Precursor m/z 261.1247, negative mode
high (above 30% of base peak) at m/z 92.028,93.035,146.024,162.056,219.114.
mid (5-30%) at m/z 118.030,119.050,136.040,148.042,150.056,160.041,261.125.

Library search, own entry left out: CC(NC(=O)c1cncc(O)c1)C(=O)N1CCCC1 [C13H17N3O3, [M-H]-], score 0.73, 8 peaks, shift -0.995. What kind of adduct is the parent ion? [M-H]-. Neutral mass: 262.1317. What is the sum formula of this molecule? C14H18N2O3. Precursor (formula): C14H17N2O3-. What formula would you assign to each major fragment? 219.114 C12H15N2O2-, 162.056 C9H8NO2-, 146.024 C8H4NO2-, 93.035 C6H5O-, 92.028 C6H4O-. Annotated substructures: amide, phenol, benzene ring. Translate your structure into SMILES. CC(=O)N1CCCN(C(=O)c2cccc(O)c2)CC1. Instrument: Bruker timsTOF Pro 2. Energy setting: 40 eV. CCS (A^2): 164.5.
